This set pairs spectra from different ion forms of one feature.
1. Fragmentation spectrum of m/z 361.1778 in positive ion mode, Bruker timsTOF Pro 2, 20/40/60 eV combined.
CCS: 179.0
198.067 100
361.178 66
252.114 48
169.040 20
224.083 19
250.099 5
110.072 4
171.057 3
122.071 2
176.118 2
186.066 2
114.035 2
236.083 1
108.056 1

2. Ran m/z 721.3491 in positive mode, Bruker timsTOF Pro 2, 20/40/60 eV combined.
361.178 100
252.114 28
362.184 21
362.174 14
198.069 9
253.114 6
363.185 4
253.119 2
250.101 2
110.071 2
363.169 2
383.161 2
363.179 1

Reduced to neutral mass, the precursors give 360.1705 from 361.1778 as [M+H]+, 360.1709 from 721.3491 as [2M+H]+.
formula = C20H20N6O
fragments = from the [M+H]+ precursor, 252.114 C15H14N3O+; 250.099 C15H12N3O+; 224.083 C13H10N3O+; 198.067 C11H8N3O+; 169.040 C10H5N2O+
smiles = CN(c1cccnn1)C1CCN(c2ncnc3c2oc2ccccc23)CC1
